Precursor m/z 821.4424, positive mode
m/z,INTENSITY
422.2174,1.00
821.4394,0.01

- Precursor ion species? [2M+Na]+
- Molecular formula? C21H29N5O3
- Formula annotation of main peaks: 422.2174 C21H29N5NaO3+
- MS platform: Bruker timsTOF Pro 2
- CE: stepped 20/40/60 eV
- Collision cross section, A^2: 275.4
